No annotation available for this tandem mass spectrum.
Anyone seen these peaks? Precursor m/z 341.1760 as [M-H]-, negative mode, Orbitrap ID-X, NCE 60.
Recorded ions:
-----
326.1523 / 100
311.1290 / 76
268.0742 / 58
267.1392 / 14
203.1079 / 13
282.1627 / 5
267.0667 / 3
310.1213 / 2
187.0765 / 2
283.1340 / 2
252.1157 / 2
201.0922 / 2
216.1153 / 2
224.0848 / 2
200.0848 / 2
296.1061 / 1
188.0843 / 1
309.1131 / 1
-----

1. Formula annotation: C21H26O4
2. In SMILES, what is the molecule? C1Cc2c(OC)c(C(C)C)cc(O)c2C2(C)CCC3=C(COC3=O)C12
3. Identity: Neotriptophenolide
4. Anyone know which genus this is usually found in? Tripterygium
